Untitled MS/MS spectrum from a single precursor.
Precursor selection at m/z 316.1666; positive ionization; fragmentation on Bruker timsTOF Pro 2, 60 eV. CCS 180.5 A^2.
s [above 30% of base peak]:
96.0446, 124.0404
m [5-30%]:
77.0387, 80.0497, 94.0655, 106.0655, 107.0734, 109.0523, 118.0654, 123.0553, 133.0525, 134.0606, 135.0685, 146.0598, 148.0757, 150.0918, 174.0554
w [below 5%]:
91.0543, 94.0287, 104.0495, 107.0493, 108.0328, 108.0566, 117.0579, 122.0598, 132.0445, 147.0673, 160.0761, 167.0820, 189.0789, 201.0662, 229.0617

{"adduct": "[M+H]+", "neutral_mass": "315.1583", "fragments": "174.0554 C10H8NO2+, 150.0918 C9H12NO+, 124.0404 C6H6NO2+, 123.0553 C6H7N2O+, 96.0446 C5H6NO+", "formula": "C17H21N3O3", "rdbe": "9", "smiles": "CCc1nc(C(=O)N2CCN(c3cccc(OC)c3)CC2)co1"}
